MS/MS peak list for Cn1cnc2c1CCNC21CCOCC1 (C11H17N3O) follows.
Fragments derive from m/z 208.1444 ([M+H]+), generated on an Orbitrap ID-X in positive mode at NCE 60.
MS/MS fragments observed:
42.034   160 (C2H4N+);
68.049   175 (C4H6N+);
91.054   182 (C7H7+);
93.057   197 (C6H7N+);
93.070   146 (C7H9+);
94.065   171 (C6H8N+);
95.060   251 (C5H7N2+);
108.081   396 (C7H10N+);
109.076   696 (C6H9N2+);
120.081   387 (C8H10N+);
121.076   208 (C7H9N2+);
133.076   550 (C8H9N2+);
134.084   359 (C8H10N2+);
135.092   159 (C8H11N2+);
145.076   156 (C9H9N2+);
146.084   394 (C9H10N2+);
147.092   715 (C9H11N2+);
148.099   288 (C9H12N2+);
149.107   1000 (C9H13N2+);
161.107   505 (C10H13N2+)
